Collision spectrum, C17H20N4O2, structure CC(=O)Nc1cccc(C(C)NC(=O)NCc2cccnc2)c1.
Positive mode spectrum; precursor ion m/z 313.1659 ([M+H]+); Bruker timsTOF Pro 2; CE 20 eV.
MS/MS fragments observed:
tall (>30%): m/z 313.1666 [C17H21N4O2+] / 162.0917 [C10H12NO+] / 109.0764 [C6H9N2+]
medium (5-30%): m/z 271.1555 [C15H19N4O+] / 152.0822 [C7H10N3O+] / 92.0499 [C6H6N+]
short (<5%): m/z 295.1550 [C17H19N4O+] / 135.0556 [C7H7N2O+] / 120.0817 [C8H10N+]
Ion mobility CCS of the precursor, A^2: 169.6
